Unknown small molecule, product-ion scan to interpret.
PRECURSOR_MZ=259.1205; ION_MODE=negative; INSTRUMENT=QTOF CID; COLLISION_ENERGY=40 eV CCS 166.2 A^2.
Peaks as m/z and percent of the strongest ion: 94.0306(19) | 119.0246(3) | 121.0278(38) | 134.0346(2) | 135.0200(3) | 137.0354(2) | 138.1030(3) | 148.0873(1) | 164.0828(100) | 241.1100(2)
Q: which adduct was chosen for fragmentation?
[M-H]-
What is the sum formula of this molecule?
C13H16N4O2
SMILES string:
CCCCc1cc(NC(=O)c2ccc(O)nc2)[nH]n1
Which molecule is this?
N-(3-butyl-1H-pyrazol-5-yl)-6-hydroxypyridine-3-carboxamide
